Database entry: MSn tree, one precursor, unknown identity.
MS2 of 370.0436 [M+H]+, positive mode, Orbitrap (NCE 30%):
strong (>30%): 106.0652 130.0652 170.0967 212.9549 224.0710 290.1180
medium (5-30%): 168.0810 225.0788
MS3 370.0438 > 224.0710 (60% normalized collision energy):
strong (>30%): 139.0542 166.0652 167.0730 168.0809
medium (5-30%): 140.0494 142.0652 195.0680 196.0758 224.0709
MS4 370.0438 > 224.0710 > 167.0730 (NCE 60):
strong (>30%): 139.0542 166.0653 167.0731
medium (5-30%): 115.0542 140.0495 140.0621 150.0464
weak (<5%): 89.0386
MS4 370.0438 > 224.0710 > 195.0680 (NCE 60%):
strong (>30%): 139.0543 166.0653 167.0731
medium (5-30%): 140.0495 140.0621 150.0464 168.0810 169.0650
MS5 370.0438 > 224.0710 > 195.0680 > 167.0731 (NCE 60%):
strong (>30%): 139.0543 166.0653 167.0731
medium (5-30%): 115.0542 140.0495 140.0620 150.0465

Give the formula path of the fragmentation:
C19H17BrNO2+ -(C5H7Br)-> C14H10NO2+ -(C2HO2)-> C12H9N+
C19H17BrNO2+ -(C5H7Br)-> C14H10NO2+ -(CHO)-> C13H9NO+ -(CO)-> C12H9N+
Question: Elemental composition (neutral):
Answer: C19H16BrNO2
Question: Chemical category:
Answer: Hydroquinolines
Question: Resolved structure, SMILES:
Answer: C1=CCC2C1c1ccccc1NC2c1cc2c(cc1Br)OCO2
